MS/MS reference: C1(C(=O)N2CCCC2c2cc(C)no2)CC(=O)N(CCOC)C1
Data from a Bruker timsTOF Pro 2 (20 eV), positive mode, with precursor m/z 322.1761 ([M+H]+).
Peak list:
88.0764 (19), 110.0604 (5), 136.0755 (2), 153.1021 (6), 235.1083 (58), 290.1503 (100), 322.1766 (57)
Ion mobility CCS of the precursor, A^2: 169.4
